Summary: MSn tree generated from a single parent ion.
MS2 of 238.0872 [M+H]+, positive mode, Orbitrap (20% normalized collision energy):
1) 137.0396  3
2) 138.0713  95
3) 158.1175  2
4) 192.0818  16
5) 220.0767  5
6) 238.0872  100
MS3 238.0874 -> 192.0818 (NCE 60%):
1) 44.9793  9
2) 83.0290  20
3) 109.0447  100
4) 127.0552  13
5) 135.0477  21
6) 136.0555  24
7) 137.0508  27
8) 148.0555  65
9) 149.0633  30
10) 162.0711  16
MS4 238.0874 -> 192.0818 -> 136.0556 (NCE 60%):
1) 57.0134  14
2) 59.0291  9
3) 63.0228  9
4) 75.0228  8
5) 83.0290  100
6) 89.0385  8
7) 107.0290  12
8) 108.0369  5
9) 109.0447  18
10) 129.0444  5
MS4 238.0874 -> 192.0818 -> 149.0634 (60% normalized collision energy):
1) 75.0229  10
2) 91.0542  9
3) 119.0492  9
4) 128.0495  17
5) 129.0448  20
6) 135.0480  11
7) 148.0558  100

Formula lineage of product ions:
C12H13FNO3+ -(CH2O2)-> C11H11FNO+ -(C3H4O)-> C8H7FN+
C12H13FNO3+ -(CH2O2)-> C11H11FNO+ -(C2H3O)-> C9H8FN+
1. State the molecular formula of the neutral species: C12H12FNO3
2. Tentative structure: Cc1ccc(N2CC(C(=O)O)CC2=O)cc1F
